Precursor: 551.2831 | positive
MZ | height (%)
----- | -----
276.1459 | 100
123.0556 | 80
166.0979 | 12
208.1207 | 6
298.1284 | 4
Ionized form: [2M+H]+
Composition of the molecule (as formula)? C13H17N5O2
Known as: N-[(5-cyclopropyl-1,2,4-oxadiazol-3-yl)methyl]-N,1,4-trimethyl-1H-pyrazole-3-carboxamide
Compound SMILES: Cc1cn(C)nc1C(=O)N(C)Cc1noc(C2CC2)n1
Instrument: Bruker timsTOF Pro 2
CE: 20/40/60 eV combined
Collision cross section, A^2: 230.2
